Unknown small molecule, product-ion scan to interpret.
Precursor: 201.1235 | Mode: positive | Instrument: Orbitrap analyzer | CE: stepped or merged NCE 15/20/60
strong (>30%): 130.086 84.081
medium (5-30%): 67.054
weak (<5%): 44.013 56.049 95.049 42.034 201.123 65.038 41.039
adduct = [M+H]+
neutral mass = 200.1161
formula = C9H16N2O3
rdbe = 3
smiles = CCNC(=O)NC1(C(=O)O)CCCC1
